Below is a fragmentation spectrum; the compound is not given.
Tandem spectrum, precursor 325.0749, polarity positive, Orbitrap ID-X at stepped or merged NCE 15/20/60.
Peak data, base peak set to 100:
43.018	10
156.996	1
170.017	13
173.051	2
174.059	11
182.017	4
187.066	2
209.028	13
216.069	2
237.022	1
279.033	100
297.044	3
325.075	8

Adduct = [M+H]+
Formula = C15H14ClFN2O3
Smiles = CCOC(=O)c1nn(-c2ccc(F)cc2Cl)c(C)c1C(C)=O
